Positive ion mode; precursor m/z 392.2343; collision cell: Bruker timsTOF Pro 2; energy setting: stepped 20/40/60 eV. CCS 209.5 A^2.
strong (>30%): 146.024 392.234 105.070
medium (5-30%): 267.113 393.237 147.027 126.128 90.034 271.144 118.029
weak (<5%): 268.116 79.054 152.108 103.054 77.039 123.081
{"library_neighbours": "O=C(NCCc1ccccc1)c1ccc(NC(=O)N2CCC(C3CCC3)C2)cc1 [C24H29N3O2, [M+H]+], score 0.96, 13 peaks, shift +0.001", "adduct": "[M+H]+", "candidate_formulas": "C18H35Cl2N5 (+0.2 ppm), C24H29N3O2 (+2.7 ppm), C20H35ClFNO3 (-4.9 ppm), C21H33N3O2S (-5.9 ppm), C12H26F5N9 (+9.9 ppm); 44 CHNOPSFCl formulas within 10 ppm", "formula": "C24H29N3O2", "fragments": "271.144 C16H19N2O2+; 267.113 C16H15N2O2+; 146.024 C8H4NO2+; 126.128 C8H16N+; 118.029 C7H4NO+; 105.070 C8H9+; 90.034 C6H4N+; 79.054 C6H7+", "groups": "amide, urea, benzene ring", "smiles": "O=C(NCCc1ccccc1)c1ccc(NC(=O)N2CCCC3(CC2)CC3)cc1"}
